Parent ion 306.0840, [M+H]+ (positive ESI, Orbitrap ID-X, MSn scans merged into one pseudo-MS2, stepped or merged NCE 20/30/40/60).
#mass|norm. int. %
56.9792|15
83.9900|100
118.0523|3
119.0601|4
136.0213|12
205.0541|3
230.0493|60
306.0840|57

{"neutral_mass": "305.0769", "candidate_formulas": "C13H15N5S2 (-0.5 ppm), C9H15ClF3N3O3 (+4.3 ppm), C8H19NO9S (-4.4 ppm); 28 CHNOPSFCl formulas within 5 ppm", "formula": "C13H15N5S2", "fragments": "230.0493 C10H8N5S+, 56.9792 C2HS+", "smiles": "CCCSCc1nnc2sc(-c3ccc(C)nc3)nn12"}
